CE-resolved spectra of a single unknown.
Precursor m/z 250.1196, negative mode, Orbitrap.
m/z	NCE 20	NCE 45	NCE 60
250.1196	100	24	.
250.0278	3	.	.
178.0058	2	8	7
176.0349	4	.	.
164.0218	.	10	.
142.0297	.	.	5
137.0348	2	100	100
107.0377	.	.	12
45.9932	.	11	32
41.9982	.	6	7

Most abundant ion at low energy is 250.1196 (C12H16N3O3-); at high energy it is 137.0348 (C6H5N2O2-).
- What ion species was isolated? [M-H]-
- Which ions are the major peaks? 137.0348 C6H5N2O2-, 107.0377 C6H5NO-, 45.9932 NO2-
- Based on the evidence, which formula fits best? C12H17N3O3
- Chemical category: Carboxylic acids and derivatives
- Elucidated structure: CC(C)CC(N)C(=O)Nc1ccc([N+](=O)[O-])cc1
